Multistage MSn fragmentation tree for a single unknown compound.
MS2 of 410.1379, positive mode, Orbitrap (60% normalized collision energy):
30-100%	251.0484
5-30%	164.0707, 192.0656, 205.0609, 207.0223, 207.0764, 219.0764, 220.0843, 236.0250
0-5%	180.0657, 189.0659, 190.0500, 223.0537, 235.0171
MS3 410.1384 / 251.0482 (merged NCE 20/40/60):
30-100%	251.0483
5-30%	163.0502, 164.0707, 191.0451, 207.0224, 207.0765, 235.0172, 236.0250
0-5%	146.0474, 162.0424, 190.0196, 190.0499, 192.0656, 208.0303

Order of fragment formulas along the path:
C18H24N3O6S+, minus C7H13NO3 gives C11H11N2O3S+
How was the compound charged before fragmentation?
[M+H]+
Neutral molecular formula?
C18H23N3O6S
Structural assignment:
COc1cc2[nH]c(CSCC(=O)NC(C(=O)O)C(C)C)nc(=O)c2cc1OC
